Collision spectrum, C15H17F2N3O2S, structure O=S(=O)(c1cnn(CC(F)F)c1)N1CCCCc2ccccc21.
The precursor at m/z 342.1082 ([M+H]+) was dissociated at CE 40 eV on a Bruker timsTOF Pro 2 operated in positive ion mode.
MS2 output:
86.0405	5
91.0538	5
93.0449	16
106.0678	3
113.0514	34
117.0582	10
118.0658	53
129.0708	7
130.0656	13
131.0738	42
132.0497	63
132.0812	26
133.0577	71
144.0798	3
146.0972	88
147.1045	56
149.0537	4
197.0197	100
199.0159	4
342.1071	15
CCS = 174.7
